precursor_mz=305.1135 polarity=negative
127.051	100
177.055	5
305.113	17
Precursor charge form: [M-H]-. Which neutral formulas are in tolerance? C10H19ClN6O3 (+0.2 ppm), C10H18F4N2O4 (+1.7 ppm), C13H20F2N2O2S (-1.9 ppm), C15H18N2O5 (-2.6 ppm); 17 CHNOPSFCl formulas within 5 ppm. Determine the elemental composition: C15H18N2O5. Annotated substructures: amide, imide, methoxy, benzene ring. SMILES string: COc1ccc(CC(=O)NC2CCC(=O)NC2=O)cc1OC. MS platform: Orbitrap ID-X. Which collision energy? 15% (normalized).
